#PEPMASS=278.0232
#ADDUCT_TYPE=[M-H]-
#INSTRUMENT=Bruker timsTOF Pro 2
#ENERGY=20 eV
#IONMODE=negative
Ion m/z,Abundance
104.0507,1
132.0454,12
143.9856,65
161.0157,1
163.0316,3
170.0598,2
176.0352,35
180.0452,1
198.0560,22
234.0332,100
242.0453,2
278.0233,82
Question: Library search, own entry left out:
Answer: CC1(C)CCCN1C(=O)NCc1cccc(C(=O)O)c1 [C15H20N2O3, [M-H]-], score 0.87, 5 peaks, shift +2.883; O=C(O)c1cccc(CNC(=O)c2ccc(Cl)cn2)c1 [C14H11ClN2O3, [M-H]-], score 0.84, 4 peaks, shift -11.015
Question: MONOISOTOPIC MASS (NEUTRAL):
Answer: 279.0298
Question: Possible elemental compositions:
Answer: C13H10ClNO4 (+2.3 ppm), C8H16ClF2NOS2 (-9.0 ppm), C9H14NO5PS (-9.2 ppm); 47 CHNOPSFCl formulas within 10 ppm
Question: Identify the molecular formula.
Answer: C13H10ClNO4
Question: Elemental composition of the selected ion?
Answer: C13H9ClNO4-
Question: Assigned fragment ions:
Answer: 234.0332 C12H9ClNO2-; 198.0560 C12H8NO2-; 176.0352 C9H6NO3-; 143.9856 C5H3ClNO2-; 132.0454 C8H6NO-
Question: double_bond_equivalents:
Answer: 9
Question: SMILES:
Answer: o1c(Cl)ccc1C(=O)NCc1cccc(C(=O)O)c1
